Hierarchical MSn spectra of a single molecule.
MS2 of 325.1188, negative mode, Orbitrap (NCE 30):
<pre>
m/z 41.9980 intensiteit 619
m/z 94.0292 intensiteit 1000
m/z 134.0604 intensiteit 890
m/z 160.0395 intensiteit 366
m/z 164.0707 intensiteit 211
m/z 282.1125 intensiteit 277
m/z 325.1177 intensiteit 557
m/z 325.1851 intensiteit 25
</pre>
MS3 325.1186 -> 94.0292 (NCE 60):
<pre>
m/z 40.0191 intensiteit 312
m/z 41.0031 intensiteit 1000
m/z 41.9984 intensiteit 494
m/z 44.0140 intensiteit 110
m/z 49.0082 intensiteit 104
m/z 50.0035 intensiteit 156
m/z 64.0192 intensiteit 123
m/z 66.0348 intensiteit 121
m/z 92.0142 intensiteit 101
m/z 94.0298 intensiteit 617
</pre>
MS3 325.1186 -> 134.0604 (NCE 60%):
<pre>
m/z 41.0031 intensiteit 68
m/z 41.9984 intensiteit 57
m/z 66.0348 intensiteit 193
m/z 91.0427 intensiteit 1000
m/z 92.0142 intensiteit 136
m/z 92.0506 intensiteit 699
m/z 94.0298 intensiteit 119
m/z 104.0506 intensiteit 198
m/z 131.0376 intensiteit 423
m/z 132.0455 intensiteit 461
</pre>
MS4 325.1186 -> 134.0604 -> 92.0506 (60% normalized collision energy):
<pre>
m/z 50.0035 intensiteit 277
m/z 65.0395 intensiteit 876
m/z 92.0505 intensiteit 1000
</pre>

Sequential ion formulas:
C18H17N2O4- -(C13H13NO3)-> C5H4NO-
C18H17N2O4- -(C10H9NO3)-> C8H8NO- -(C2H2O)-> C6H6N-
Adduct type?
[M-H]-
Which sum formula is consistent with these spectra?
C18H18N2O4
Which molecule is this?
N-(4-acetylphenyl)-7-methoxy-5-oxo-1,2,3,5-tetrahydroindolizine-8-carboxamide
Tentative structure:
COc1cc(=O)n2c(c1C(=O)Nc1ccc(C(C)=O)cc1)CCC2
